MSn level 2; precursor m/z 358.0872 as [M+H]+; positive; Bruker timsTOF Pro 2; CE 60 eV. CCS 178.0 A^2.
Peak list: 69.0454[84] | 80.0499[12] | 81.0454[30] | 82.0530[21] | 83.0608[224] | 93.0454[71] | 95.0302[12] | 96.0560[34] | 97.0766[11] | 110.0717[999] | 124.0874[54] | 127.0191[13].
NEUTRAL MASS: 357.0795
PRECURSOR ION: C14H17FN3O5S+
FRAGMENTS: 124.0874 C6H10N3+; 110.0717 C5H8N3+; 96.0560 C4H6N3+; 83.0608 C4H7N2+; 69.0454 C3H5N2+
FORMULA: C14H16FN3O5S
RDBE: 8
GROUPS: carboxylic acid; aniline nitrogen; sulfonamide; benzene ring; pyrazole; aryl fluoride
SMILES: CCN(c1cnn(C)c1)S(=O)(=O)c1ccc(OCC(=O)O)c(F)c1
